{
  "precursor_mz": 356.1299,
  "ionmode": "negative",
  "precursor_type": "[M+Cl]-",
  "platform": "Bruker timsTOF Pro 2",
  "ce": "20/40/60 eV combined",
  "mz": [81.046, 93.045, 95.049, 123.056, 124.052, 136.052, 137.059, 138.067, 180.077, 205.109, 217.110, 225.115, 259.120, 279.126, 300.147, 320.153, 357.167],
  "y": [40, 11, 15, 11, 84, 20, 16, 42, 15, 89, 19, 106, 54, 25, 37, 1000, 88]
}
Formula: C15H20FN5O2
Smiles: C(=O)(NCC1CC(F)CN1Cc1cc(C)no1)c1c[nH]c(C)n1
